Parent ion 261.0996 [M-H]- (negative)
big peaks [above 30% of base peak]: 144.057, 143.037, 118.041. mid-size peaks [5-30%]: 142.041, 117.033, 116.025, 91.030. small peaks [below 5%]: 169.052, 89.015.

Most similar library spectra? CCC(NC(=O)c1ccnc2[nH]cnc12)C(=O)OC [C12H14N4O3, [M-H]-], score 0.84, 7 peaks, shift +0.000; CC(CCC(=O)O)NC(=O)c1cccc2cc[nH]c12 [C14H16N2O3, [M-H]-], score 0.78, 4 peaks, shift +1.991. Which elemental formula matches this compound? C12H14N4O3. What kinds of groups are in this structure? ester, amide, methoxy, pyridine, imidazole. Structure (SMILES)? COC(=O)C(C)(C)NC(=O)c1ccnc2[nH]cnc12. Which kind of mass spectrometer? Bruker timsTOF Pro 2. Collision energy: 60 eV. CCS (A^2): 160.8.
